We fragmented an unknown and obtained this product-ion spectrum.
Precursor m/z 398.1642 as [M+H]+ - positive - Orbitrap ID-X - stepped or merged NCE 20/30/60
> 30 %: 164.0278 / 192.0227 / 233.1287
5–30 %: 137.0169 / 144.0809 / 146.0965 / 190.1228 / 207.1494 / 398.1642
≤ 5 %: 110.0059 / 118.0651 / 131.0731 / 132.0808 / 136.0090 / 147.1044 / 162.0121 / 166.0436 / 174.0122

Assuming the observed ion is [M+H]+, M is 398.1642 - 1.0073 = 397.1569 Da.
The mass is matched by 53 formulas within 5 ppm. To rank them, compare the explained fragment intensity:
C20H23N5O2S -0.8 ppm, 100%
C17H24FN5O3S -3.7 ppm, 100%
C17H21F2N5O4 +1.9 ppm, 97%
Candidate C20H23N5O2S preferred (-0.8 ppm, RDBE 12); candidates such as C17H24FN5O3S achieve the same coverage only with more heteroatom kinds.
Fragment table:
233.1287 C13H17N2O2+, loss of C7H7N3S
207.1494 C12H19N2O+, loss of C8H5N3OS
192.0227 C8H6N3OS+, loss of C12H18N2O
190.1228 C12H16NO+, loss of C8H8N4OS
164.0278 C7H6N3S+, loss of C13H18N2O2
144.0809 C10H10N+, loss of C10H14N4O2S
137.0169 C6H5N2S+, loss of C14H19N3O2
Conclusion: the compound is CNc1c(C(=O)NCCc2ccccc2N2CCOCC2)sc2nccnc12, formula C20H23N5O2S.
